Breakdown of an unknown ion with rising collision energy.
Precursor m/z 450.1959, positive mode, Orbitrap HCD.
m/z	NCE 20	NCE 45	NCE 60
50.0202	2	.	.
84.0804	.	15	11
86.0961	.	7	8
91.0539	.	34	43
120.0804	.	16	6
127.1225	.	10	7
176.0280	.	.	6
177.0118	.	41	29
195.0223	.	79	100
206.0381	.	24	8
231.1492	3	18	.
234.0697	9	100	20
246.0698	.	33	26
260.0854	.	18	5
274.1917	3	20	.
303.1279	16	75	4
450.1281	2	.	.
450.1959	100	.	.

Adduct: [M+H]+
Formula: C24H27N5O2S
Smiles: O=C(c1cc(-c2cccs2)[nH]n1)N1CCCN(C2CCN(Cc3ccccc3)C2=O)CC1
Name: 1-BENZYL-3-{4-[3-(THIOPHEN-2-YL)-1H-PYRAZOLE-5-CARBONYL]-1,4-DIAZEPAN-1-YL}PYRROLIDIN-2-ONE
